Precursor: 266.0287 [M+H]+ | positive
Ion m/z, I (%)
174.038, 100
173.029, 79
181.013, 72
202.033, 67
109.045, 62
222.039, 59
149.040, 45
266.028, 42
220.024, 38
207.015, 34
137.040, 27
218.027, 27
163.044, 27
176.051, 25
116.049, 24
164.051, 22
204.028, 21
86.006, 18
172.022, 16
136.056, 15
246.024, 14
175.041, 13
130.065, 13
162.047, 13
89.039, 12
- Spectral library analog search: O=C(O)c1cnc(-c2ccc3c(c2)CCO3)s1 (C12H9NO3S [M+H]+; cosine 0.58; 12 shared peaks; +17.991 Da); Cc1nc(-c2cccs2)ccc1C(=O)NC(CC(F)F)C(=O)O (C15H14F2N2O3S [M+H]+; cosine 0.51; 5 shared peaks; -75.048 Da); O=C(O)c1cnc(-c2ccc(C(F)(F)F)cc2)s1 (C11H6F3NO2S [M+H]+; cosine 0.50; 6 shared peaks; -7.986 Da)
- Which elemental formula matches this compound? C12H8FNO3S
- Diagnostic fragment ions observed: 109.045 = fluorobenzyl
- Substructure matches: carboxylic acid; phenol; benzene ring; thiazole; aryl fluoride
- Give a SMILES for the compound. c1cc(O)c(F)cc1C=Cc1ncc(C(=O)O)s1
- Which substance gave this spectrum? 2-[2-(3-fluoro-4-hydroxyphenyl)ethenyl]-1,3-thiazole-5-carboxylic acid
- Instrument: Bruker timsTOF Pro 2
- Collision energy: 40 eV
- Collision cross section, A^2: 159.0
